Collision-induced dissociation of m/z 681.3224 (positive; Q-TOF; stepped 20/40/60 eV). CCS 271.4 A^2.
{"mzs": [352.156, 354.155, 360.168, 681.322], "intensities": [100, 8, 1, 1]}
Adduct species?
[2M+Na]+
What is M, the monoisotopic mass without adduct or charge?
329.1661
Formula:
C16H27NO4S
Fragment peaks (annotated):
352.156 C16H27NNaO4S+
